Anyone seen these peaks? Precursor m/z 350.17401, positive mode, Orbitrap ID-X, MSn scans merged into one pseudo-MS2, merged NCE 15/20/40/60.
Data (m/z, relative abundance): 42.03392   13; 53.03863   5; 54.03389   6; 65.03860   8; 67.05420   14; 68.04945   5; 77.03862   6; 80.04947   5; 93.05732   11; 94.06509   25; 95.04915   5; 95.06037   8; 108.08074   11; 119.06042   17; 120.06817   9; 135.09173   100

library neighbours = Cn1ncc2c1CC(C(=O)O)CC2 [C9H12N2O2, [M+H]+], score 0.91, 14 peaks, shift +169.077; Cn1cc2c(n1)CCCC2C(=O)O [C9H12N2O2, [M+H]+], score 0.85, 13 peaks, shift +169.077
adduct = [M+H]+
neutral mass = 349.1669
formula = C17H24ClN5O
precursor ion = C17H25ClN5O+
smiles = Cn1cc(CNC2CC(Cn3cc(Cl)cn3)CC2O)c(C2CC2)n1
